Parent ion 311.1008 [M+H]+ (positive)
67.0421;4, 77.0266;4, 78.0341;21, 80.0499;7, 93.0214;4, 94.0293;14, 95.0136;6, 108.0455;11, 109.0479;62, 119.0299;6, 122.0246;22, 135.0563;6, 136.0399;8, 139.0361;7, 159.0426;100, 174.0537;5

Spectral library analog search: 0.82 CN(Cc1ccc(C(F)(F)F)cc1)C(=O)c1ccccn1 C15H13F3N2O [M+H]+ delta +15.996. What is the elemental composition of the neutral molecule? C15H13F3N2O2. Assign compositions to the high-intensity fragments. 174.0537 C8H7F3N+; 159.0426 C8H6F3+; 136.0399 C7H6NO2+; 122.0246 C6H4NO2+; 93.0214 C5H3NO+; 80.0499 C5H6N+; 78.0341 C5H4N+; 67.0421 C4H5N+. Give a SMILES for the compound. C(F)(F)(F)c1cccc(CNC(=O)c2ccc(OC)nc2)c1. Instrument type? Bruker timsTOF Pro 2. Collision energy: 60 eV. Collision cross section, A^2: 175.4.
